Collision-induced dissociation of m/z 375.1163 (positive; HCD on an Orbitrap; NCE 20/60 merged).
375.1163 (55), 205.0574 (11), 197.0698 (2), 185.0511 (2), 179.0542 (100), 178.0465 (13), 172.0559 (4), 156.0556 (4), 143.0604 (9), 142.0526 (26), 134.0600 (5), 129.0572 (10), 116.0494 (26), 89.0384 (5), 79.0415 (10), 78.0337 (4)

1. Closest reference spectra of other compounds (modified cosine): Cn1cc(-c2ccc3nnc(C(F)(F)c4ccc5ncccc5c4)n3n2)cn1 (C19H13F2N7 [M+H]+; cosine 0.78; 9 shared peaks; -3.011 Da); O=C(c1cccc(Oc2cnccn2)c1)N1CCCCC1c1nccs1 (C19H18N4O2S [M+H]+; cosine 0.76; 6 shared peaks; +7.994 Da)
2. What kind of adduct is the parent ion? [M+H]+
3. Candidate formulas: C20H12F2N6 (-0.3 ppm), C10H18F3N6O4P (+2.9 ppm), C13H18N4O9 (+4.4 ppm); 75 CHNOPSFCl formulas within 5 ppm
4. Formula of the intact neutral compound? C20H12F2N6
5. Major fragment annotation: 179.0542 C10H7F2N+; 178.0465 C10H6F2N+; 78.0337 C5H4N+
6. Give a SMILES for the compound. FC(F)(c1ccc2ncccc2c1)c1nnc2ccc(-c3ccncc3)nn12
